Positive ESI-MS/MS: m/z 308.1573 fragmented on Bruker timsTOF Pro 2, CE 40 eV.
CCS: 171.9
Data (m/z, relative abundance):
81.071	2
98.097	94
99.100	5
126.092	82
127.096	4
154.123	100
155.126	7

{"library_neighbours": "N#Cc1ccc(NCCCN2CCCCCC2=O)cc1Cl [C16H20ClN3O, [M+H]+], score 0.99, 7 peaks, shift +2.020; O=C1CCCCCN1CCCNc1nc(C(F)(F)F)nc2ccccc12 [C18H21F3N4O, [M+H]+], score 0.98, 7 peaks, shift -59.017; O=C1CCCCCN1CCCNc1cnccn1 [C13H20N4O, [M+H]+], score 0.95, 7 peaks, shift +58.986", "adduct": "[M+H]+", "formula": "C16H19F2N3O", "fragments": "154.123 C9H16NO+; 126.092 C7H12NO+; 98.097 C6H12N+", "groups": "lactam; aniline nitrogen; nitrile; benzene ring; aryl fluoride", "smiles": "N#Cc1cc(F)c(NCCCN2CCCCCC2=O)c(F)c1"}
